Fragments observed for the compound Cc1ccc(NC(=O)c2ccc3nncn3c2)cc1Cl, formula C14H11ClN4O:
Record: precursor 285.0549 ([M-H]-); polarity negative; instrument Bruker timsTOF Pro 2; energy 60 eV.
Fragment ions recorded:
88.0199:10 89.0269:22 90.0349:11 91.0314:60 118.0418:100 119.0521:4
